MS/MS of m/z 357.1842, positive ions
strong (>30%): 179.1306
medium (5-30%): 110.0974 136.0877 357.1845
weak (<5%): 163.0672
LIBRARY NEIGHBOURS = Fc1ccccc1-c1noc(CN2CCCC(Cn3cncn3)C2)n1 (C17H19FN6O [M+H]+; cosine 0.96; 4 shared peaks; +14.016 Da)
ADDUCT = [M+H]+
CANDIDATE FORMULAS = C20H25ClN4 (+0.4 ppm), C15H30F2N2OS2 (+0.5 ppm), C18H21FN6O (+2.3 ppm), C10H25FN8O3S (+4.2 ppm), C18H26F2N2OS (+9.9 ppm); 56 CHNOPSFCl formulas within 10 ppm
FORMULA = C18H21FN6O
NAME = 1-{[3-(4-fluoro-3-methylphenyl)-1,2,4-oxadiazol-5-yl]methyl}-3-[(1H-1,2,4-triazol-1-yl)methyl]piperidine
SMILES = Cc1cc(-c2noc(CN3CCCC(Cn4cncn4)C3)n2)ccc1F
INSTRUMENT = Bruker timsTOF Pro 2
COLLISION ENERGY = stepped 20/40/60 eV
CCS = 187.5
